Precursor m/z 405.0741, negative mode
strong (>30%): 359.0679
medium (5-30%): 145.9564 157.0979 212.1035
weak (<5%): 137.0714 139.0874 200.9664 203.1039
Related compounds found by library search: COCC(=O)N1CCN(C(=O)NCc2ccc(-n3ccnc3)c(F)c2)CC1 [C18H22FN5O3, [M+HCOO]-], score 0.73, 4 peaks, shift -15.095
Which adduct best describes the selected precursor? [M+HCOO]-
Monoisotopic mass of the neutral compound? 360.0756
Possible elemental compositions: C14H18Cl2N4O3 (+0.8 ppm), C12H16N4O7S (+5.4 ppm), C15H18ClF5S (+5.9 ppm), C8H16ClF2N8O2P (-8.7 ppm); 139 CHNOPSFCl formulas within 10 ppm
Best-fit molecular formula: C14H18Cl2N4O3
Tentative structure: c1ncc(Cl)c(CNC(=O)N2CC(O)C(CC(=O)NC)C2)c1Cl
MS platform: Bruker timsTOF Pro 2
Energy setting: stepped 20/40/60 eV
Collision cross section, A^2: 200.5
